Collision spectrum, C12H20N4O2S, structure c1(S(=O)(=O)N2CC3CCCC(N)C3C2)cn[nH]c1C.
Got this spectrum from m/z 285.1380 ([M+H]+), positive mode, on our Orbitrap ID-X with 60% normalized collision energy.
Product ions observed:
42.0337 205 C2H4N+
44.0494 67 C2H6N+
67.0539 183 C5H7+
79.0539 92 C6H7+
80.0492 95 C5H6N+
93.0696 74 C7H9+
95.0852 456 C7H11+
97.0394 160
109.0506 79
122.0962 118 C8H12N+
124.1117 999 C8H14N+
145.0063 979 C4H5N2O2S+
